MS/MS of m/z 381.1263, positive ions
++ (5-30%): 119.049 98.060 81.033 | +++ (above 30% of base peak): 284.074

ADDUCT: [M+H]+
NEUTRAL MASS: 380.1195
FORMULA: C21H20N2O3S
FRAGMENTS: 284.074 C16H14NO2S+; 119.049 C8H7O+; 98.060 C5H8NO+; 81.033 C5H5O+
GROUPS: amide, benzene ring, furan, thiophene
SMILES: Cc1ccccc1C(=O)Nc1sc2c(c1C(=O)NCc1ccco1)CCC2
INSTRUMENT: Orbitrap ID-X
COLLISION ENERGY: 20% (normalized)
